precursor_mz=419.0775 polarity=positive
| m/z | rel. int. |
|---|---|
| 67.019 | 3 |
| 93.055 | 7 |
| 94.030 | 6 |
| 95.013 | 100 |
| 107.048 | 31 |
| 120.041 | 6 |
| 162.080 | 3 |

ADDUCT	[M+Na]+
FORMULA	C21H17ClN2O4
FRAGMENTS	95.013 C5H3O2+, 94.030 C5H4NO+
RDBE	14
SMILES	O=C(Nc1ccc(CNC(=O)C2Cc3cc(Cl)ccc3O2)cc1)c1ccco1
INSTRUMENT	Bruker timsTOF Pro 2
COLLISION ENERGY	60 eV
CCS	199.0
